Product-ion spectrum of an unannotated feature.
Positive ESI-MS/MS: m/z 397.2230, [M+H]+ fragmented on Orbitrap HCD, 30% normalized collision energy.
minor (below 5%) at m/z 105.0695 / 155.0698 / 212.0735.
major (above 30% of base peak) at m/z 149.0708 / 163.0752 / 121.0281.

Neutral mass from [M+H]+: 397.2230 - 1.0073 = 396.2157 Da.
Neutral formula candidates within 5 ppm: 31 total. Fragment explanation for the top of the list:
C22H28N4O3 -1.1 ppm, 99%
C17H29ClN8O +1.1 ppm, 99%
C16H29N8O2P +1.6 ppm, 99%
Parsimony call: C22H28N4O3 (-1.1 ppm, RDBE 11) beats C17H29ClN8O, which covers the fragments equally but needs more heteroatom kinds.
Assign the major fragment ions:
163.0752 C10H11O2+, loss of C12H18N4O
149.0708 C8H9N2O+, loss of C14H20N2O2
121.0281 C7H5O2+, loss of C15H24N4O
Pieces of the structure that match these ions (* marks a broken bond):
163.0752 *C(=O)c1ccc(OC(C)C)cc1
149.0708 *C(=O)c1cnn2c1CCCC2
121.0281 *Oc1ccc(C(*)=O)cc1
Formula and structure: C22H28N4O3; CC(C)Oc1ccc(C(=O)N2CCN(C(=O)c3cnn4c3CCCC4)CC2)cc1
